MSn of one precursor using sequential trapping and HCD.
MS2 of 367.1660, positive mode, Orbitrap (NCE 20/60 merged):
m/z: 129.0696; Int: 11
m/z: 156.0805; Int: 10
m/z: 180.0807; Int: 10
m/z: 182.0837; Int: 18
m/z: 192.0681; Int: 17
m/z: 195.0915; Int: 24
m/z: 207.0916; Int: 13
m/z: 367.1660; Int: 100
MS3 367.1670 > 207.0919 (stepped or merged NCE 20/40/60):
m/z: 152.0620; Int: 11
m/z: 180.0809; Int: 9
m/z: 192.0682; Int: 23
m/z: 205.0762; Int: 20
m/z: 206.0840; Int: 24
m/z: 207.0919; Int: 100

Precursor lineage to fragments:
C22H19N6+ -(C8H8N4)-> C14H11N2+
ADDUCT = [M+H]+
FORMULA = C22H18N6
CLASS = Benzenoids > Benzene and substituted derivatives > Benzonitriles
SMILES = Cc1cc(C=CC#N)cc(C)c1Nc1ccnc(Nc2ccc(C#N)cc2)n1
NAME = Rilpivirine
